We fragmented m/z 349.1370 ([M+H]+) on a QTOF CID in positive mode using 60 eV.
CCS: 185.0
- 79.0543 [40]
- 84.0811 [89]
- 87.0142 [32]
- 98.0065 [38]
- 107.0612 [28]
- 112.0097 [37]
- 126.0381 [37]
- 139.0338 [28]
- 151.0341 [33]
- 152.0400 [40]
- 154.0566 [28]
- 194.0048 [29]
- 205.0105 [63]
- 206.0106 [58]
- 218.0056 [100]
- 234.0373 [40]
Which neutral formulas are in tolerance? C13H16N8O4 (+0.8 ppm), C13H24N4O3S2 (+2.1 ppm), C17H20N2O6 (-6.9 ppm), C17H26ClFO2S (-8.3 ppm), C11H23F3N4OS2 (+9.2 ppm); 85 CHNOPSFCl formulas within 10 ppm
MolecularFormula: C13H24N4O3S2
What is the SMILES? COCCN1C(C)CN(c2nc(C)c(S(N)(=O)=O)s2)CC1C
